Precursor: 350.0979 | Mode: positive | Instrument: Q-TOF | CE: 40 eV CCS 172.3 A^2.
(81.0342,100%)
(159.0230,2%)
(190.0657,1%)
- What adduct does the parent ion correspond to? [M+H]+
- Theoretical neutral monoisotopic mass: 349.0896
- Formula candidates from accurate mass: C9H16FN9OS2 (+0.9 ppm), C16H16FN3O3S (+2.8 ppm), C9H19ClF2N5O3P (+6.9 ppm); 98 CHNOPSFCl formulas within 10 ppm
- Which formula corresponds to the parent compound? C16H16FN3O3S
- Molecule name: N-(4-fluorophenyl)-N-[(furan-2-yl)methyl]-1,2-dimethyl-1H-imidazole-4-sulfonamide
- Deduced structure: Cc1nc(S(=O)(=O)N(Cc2ccco2)c2ccc(F)cc2)cn1C
